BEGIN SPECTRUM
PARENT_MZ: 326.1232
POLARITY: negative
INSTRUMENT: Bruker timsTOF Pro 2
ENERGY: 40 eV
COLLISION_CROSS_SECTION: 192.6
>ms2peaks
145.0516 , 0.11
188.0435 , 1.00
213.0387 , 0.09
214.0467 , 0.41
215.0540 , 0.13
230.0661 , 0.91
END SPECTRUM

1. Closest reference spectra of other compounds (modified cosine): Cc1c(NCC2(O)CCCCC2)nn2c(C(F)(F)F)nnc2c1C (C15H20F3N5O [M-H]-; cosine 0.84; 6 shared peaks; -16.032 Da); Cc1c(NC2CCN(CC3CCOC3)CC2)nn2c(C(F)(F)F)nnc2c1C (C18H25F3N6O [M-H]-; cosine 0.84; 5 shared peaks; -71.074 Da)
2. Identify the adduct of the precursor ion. [M-H]-
3. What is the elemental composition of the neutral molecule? C14H16F3N5O
4. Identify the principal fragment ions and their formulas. 230.0661 C8H7F3N5-; 215.0540 C8H6F3N4-; 145.0516 C7H5N4-
5. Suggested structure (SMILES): Cc1c(NC2C=CC(CO)C2)nn2c(C(F)(F)F)nnc2c1C
